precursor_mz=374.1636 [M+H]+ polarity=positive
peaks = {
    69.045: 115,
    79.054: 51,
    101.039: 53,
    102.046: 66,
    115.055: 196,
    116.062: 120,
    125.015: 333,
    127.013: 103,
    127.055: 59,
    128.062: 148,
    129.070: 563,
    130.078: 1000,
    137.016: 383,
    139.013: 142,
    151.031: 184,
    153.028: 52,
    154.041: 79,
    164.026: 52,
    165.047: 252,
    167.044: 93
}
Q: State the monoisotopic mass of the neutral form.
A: 373.1557
Q: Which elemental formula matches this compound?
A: C20H24ClN3O2
Q: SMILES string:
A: O=C(NC1CC(Cn2ccnc2)CC1O)C1(c2ccccc2Cl)CCC1
Q: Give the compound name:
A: rac-1-(2-chlorophenyl)-N-[(1R,2R)-2-hydroxy-4-[(1H-imidazol-1-yl)methyl]cyclopentyl]cyclobutane-1-carboxamide
Q: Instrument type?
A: Bruker timsTOF Pro 2
Q: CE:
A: 60 eV
Q: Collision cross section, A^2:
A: 192.6
